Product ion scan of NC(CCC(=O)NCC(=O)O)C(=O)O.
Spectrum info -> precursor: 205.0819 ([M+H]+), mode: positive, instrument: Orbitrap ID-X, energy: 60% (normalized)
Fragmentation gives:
[
41.0384(6) [C3H5+];
56.0128(2) [C2H2NO+];
56.0492(23) [C3H6N+];
68.0491(5) [C4H6N+];
76.0389(3) [C2H6NO2+];
84.0439(100) [C4H6NO+];
85.0279(3) [C4H5O2+];
96.0440(4) [C5H6NO+];
142.0495(3) [C6H8NO3+]
]
